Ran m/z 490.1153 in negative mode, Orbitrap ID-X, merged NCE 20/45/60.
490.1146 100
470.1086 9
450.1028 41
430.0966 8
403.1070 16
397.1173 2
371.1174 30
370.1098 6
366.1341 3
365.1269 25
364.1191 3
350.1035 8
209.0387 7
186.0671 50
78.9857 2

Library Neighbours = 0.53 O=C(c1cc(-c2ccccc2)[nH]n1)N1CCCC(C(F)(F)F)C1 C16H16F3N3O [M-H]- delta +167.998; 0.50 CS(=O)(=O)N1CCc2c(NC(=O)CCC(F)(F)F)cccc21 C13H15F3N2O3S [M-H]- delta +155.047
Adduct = [M-H]-
Formula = C22H20F3N5O3S
Fragments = 470.1086 C22H18F2N5O3S-; 450.1028 C22H17FN5O3S-
Class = Quinolones and derivatives
Groups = lactam, sulfone, aniline nitrogen, benzene ring, pyrimidine, trifluoromethyl
Smiles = CS(=O)(=O)c1cccc(CNc2nc(Nc3ccc4c(c3)CCC(=O)N4)ncc2C(F)(F)F)c1
